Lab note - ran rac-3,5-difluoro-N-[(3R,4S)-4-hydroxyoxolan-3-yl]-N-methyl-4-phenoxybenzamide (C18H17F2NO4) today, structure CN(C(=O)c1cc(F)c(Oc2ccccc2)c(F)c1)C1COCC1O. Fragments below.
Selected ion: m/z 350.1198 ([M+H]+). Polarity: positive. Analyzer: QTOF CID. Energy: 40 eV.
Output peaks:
mz,intensity
350.121,3
246.073,2
233.042,100
205.046,19
177.052,15
157.010,5
77.039,2
CCS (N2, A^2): 184.1
